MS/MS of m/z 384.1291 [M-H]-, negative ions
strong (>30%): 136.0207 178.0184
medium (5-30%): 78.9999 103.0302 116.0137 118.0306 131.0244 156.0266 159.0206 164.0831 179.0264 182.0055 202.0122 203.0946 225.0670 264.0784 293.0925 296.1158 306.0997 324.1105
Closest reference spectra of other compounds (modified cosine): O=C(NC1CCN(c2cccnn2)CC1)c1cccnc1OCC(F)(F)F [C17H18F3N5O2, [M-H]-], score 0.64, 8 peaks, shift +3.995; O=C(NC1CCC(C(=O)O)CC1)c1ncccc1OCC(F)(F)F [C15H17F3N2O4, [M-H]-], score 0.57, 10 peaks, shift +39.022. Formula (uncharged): C16H18F3N5O3. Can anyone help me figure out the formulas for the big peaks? 324.1105 C16H14N5O3-; 136.0207 C7H3FNO-; 103.0302 C6H3N2-. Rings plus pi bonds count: 9. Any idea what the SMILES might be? COCc1nc2n(n1)CC(NC(=O)c1cccnc1OCC(F)(F)F)CC2. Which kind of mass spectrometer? Bruker timsTOF Pro 2. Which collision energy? 40 eV. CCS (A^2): 200.4.
